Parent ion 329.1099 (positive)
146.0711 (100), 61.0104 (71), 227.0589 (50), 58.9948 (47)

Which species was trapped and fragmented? [M+H-H2O]+
State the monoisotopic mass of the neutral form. 346.1133
Elemental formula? C13H22N4O3S2
Peak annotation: 227.0589 C8H11N4O2S+; 146.0711 C8H8N3+; 61.0104 C2H5S+
Which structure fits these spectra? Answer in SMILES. CSCC(C)(O)CNc1ccc(S(=O)(=O)NCC2CC2)nn1
Which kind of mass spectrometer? Orbitrap ID-X
Which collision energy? NCE 60%
